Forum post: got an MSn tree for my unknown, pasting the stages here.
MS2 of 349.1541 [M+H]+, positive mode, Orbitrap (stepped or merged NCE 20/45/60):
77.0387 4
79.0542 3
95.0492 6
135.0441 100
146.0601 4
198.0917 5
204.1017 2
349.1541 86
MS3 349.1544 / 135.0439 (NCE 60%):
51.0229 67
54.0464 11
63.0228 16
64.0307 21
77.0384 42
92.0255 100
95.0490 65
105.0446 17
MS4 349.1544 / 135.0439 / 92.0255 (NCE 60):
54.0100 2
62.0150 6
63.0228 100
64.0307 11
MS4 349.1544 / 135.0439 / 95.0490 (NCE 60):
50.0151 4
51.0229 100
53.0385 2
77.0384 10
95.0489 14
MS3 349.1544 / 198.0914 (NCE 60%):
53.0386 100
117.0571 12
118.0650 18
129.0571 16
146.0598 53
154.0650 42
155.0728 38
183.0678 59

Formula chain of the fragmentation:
C21H21N2O3+, minus C13H14N2O gives C8H7O2+, minus C2H3O gives C6H4O+
C21H21N2O3+, minus C13H14N2O gives C8H7O2+, minus C2O gives C6H7O+
C21H21N2O3+, minus C8H9NO2 gives C13H12NO+
Provide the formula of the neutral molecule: C21H20N2O3. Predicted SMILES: c1ccc2cccc(OC3CCN(C(=O)c4ccccc4OC)C3)c2n1.
